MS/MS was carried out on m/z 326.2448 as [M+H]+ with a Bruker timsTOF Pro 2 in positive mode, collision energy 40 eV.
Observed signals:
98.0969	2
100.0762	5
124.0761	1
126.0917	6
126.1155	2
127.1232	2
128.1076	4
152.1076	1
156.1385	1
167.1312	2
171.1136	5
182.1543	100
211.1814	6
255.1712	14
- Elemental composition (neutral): C17H31N3O3
- Groups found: amide, tertiary amine, piperazine, morpholine
- Identified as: 1-{3,3-dimethyl-4-[2-(morpholin-4-yl)-2-oxoethyl]piperazin-1-yl}-2,2-dimethylpropan-1-one
- Putative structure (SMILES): CC(C)(C)C(=O)N1CCN(CC(=O)N2CCOCC2)C(C)(C)C1
